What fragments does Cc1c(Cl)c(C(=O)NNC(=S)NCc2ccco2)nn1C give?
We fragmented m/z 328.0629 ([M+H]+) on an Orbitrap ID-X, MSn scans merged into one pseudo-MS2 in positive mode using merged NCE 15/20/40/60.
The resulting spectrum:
strong (over 30%) at m/z 56.0494, 81.0334 [C5H5O+], 157.0162 [C6H6ClN2O+], 175.0270, 189.0537 [C6H10ClN4O+].
medium (5 to 30%) at m/z 53.0386 [C4H5+], 87.9948, 328.0630 [C12H15ClN5O2S+].
